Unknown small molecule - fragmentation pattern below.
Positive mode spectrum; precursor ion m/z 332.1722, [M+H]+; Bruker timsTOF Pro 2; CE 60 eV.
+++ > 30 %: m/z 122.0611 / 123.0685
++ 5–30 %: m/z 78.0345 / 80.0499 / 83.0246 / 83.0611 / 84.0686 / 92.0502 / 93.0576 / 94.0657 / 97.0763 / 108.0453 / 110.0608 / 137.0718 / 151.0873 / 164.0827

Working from [M+H]+: M = 332.1722 - 1.0073 = 331.1649 Da.
Exam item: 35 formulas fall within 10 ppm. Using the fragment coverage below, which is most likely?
C16H21N5O3 +1.5 ppm, 100%
C13H22FN5O4 -2.0 ppm, 100%
C14H26N3O4P -3.5 ppm, 100%
C11H22ClN9O +4.0 ppm, 100%
Parsimony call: C16H21N5O3 (+1.5 ppm, RDBE 9) beats C13H22FN5O4, which covers the fragments equally but needs more heteroatom kinds.
Fragment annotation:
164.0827 C8H10N3O+, loss of C8H12N2O2
151.0873 C8H11N2O+, loss of C8H11N3O2
122.0611 C7H8NO+, loss of C9H14N4O2
110.0608 C6H8NO+, loss of C10H14N4O2
84.0686 C4H8N2+, loss of C12H14N3O3
Annotated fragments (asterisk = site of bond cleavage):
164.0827 *CN1CCC(*)(c2nc(C)no2)C1
122.0611 *Cc1cc(OC)ccn1
110.0608 *c1cc(OC)ccn1
Record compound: N-{1-[(4-methoxypyridin-2-yl)methyl]-3-(3-methyl-1,2,4-oxadiazol-5-yl)pyrrolidin-3-yl}acetamide [C16H21N5O3] COc1ccnc(CN2CCC(NC(C)=O)(c3nc(C)no3)C2)c1
